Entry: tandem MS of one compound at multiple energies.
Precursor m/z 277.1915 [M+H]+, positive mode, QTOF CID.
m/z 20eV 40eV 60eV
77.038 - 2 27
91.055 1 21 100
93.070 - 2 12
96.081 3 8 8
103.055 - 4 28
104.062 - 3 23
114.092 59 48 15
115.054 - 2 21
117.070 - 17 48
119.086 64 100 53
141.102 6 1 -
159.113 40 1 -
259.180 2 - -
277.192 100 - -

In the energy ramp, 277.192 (C16H25N2O2+) starts as the base peak and 91.055 (C7H7+) ends as it.
1. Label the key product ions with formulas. 159.113 C7H15N2O2+, 119.086 C9H11+, 117.070 C9H9+, 115.054 C9H7+, 114.092 C6H12NO+, 104.062 C8H8+, 103.055 C8H7+, 93.070 C7H9+
2. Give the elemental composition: C16H24N2O2
3. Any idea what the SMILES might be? c1ccc(C)c(C(C)NC(=O)CN2CCC(O)CC2)c1
